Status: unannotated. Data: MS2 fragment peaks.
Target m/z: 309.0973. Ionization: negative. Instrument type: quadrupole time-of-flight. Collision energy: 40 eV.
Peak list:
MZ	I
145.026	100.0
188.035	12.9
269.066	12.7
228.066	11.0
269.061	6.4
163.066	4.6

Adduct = [M-H]-
Formula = C14H13F3N4O
Groups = amide; benzene ring; trifluoromethyl
Smiles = O=C(NCc1nncn1C1CC1)c1ccc(C(F)(F)F)cc1
